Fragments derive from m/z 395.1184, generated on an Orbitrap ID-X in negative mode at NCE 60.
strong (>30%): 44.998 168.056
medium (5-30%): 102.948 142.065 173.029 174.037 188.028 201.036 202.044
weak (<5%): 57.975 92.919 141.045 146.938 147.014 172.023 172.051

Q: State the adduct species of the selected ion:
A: [M+HCOO]-
Q: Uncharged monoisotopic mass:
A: 350.1201
Q: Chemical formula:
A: C19H18N4OS
Q: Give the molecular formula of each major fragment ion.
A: 202.044 C10H8N3S-, 188.028 C9H6N3S-
Q: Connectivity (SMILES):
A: Cc1ccc(CNC(=O)CSc2ccc(-c3ccncc3)nn2)cc1
